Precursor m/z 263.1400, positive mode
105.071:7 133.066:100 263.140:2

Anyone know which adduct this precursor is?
[M+H]+
Formula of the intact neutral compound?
C14H18N2O3
Give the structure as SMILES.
C1CN(C(=O)c2c(C)cccc2C)CC1(O)C(N)=O
MS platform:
Bruker timsTOF Pro 2
Energy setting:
20 eV
CCS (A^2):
157.3
